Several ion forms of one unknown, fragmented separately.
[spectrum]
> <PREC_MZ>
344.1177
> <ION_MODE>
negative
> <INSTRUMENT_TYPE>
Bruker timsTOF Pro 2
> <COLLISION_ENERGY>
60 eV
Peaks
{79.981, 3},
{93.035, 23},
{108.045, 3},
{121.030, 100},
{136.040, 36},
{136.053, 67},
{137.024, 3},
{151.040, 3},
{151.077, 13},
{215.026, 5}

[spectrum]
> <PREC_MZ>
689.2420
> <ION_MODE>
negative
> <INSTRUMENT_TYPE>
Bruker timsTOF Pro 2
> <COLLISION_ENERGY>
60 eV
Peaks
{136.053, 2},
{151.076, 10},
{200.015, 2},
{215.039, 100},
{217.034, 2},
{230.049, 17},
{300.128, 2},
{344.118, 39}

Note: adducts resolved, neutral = 345.1250 from 344.1177 as [M-H]-; 345.1246 from 689.2420 as [2M-H]-.
- Neutral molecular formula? C15H23NO6S
- Main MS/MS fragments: from the [2M-H]- precursor, 344.118 C15H22NO6S-, 230.049 C9H12NO4S-, 215.039 C9H11O4S-, 151.076 C9H11O2-
- In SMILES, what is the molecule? COc1cc(C)c(S(=O)(=O)NC(C(=O)O)C(C)(C)C)cc1OC
